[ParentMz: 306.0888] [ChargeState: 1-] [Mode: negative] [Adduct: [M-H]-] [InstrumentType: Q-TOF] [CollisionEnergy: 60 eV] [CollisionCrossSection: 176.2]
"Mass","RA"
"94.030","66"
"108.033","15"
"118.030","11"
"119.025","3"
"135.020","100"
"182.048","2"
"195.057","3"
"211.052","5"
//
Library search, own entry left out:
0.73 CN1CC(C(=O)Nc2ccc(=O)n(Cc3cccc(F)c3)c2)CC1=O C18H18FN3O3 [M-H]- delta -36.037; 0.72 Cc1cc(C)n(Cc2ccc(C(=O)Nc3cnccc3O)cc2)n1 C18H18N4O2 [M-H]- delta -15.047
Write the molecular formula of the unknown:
C17H13N3O3
Give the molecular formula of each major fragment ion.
211.052 C12H7N2O2-; 135.020 C6H3N2O2-; 118.030 C7H4NO-; 108.033 C5H4N2O-; 94.030 C5H4NO-
Inferred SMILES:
O=C(Nc1cnccc1O)c1ccc(Oc2cccnc2)cc1
What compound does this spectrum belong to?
N-(4-hydroxypyridin-3-yl)-4-(pyridin-3-yloxy)benzamide
